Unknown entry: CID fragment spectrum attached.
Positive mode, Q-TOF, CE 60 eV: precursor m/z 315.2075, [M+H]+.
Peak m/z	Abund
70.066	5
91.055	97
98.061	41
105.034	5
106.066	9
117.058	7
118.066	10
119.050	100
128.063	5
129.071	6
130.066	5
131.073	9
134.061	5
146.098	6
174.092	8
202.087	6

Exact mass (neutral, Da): 314.1994
Main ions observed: 174.092 C11H12NO+, 131.073 C9H9N+, 119.050 C8H7O+, 118.066 C8H8N+, 117.058 C8H7N+, 106.066 C7H8N+, 98.061 C5H8NO+, 91.055 C7H7+
Q: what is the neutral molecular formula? C19H26N2O2
Groups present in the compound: amide; lactam; benzene ring
SMILES: CC(C)C1(CNC(=O)c2cccc(CN3CCCC3=O)c2)CC1
What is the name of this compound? 3-[(2-oxopyrrolidin-1-yl)methyl]-N-{[1-(propan-2-yl)cyclopropyl]methyl}benzamide
